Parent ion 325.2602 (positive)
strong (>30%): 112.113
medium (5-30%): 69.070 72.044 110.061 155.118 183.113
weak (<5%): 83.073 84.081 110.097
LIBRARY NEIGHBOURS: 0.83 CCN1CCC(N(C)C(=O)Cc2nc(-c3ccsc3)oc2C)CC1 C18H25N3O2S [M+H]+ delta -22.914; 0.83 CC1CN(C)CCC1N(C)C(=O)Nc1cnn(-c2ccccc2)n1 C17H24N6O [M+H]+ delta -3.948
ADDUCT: [M+H]+
CANDIDATE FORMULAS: C10H32N10S (-0.9 ppm), C17H32N4O2 (+1.2 ppm), C10H29FN10O (+6.0 ppm), C15H31F3N4 (+8.8 ppm); 8 CHNOPSFCl formulas within 10 ppm
FORMULA: C17H32N4O2
PRECURSOR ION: C17H33N4O2+
FRAGMENTS: 183.113 C9H15N2O2+, 155.118 C8H15N2O+, 112.113 C7H14N+, 110.061 C6H8NO+, 84.081 C5H10N+, 72.044 C3H6NO+, 69.070 C5H9+
DIAGNOSTIC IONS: 84.081 = tetrahydropyridinium (piperidine type)
GROUPS: amide, tertiary amine, urea, piperidine
SMILES: CC1CN(C)CCC1N(C)C(=O)C1CCCN(C(=O)N(C)C)C1
NAME: N3-(1,3-dimethylpiperidin-4-yl)-N1,N1,N3-trimethylpiperidine-1,3-dicarboxamide
INSTRUMENT: Bruker timsTOF Pro 2
COLLISION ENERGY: 40 eV
CCS: 175.6
